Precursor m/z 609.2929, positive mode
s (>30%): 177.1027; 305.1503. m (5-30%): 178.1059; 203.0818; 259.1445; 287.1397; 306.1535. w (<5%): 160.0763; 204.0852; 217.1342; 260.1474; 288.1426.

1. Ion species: [2M+H]+
2. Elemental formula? C16H20N2O4
3. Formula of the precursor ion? C32H41N4O8+
4. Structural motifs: carboxylic acid, amide, lactam, benzene ring
5. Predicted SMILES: CC(C)(CC(=O)Nc1cccc(N2CCCC2=O)c1)C(=O)O
6. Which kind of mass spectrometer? Bruker timsTOF Pro 2
7. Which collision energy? 20/40/60 eV combined
8. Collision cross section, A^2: 234.2
